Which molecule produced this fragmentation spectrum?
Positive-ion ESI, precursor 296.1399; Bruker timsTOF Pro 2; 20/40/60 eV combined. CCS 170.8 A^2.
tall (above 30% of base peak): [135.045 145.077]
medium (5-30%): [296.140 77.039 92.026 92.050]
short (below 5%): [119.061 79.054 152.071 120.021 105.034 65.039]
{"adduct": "[M+H]+", "formula": "C17H17N3O2", "groups": "amide; methoxy; benzene ring; imidazole", "smiles": "COc1ccccc1C(=O)NC(C)c1nc2ccccc2[nH]1"}
